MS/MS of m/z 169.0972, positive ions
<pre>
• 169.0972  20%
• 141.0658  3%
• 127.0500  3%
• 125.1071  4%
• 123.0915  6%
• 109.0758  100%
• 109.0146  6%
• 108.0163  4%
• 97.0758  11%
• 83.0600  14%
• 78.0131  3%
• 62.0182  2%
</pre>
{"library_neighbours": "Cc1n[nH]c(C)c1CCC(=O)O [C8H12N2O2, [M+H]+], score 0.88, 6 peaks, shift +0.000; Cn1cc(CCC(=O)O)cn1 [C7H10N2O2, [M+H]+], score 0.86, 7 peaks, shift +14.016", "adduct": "[M+H]+", "formula": "C8H12N2O2", "groups": "carboxylic acid, pyrazole", "smiles": "CC(CC(=O)O)c1cnn(C)c1", "name": "3-(1-methyl-1H-pyrazol-4-yl)butanoic acid", "instrument": "Orbitrap ID-X", "collision_energy": "NCE 30"}
